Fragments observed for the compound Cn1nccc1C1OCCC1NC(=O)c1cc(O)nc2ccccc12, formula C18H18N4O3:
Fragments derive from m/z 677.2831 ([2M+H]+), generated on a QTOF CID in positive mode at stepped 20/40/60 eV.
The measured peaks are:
125.0149	5
172.0388	30	C10H6NO2+
321.1356	8	C18H17N4O2+
339.1452	100	C18H19N4O3+
Collision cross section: 244.5
